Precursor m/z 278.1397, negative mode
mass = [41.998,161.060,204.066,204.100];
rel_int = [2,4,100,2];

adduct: [M-H]-
formula: C15H21NO4
precursor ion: C15H20NO4-
fragments: 161.060 C10H9O2-
smiles: CC(c1ccccc1)C(NC(=O)OC(C)(C)C)C(=O)O
instrument: Orbitrap ID-X
collision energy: NCE 15%
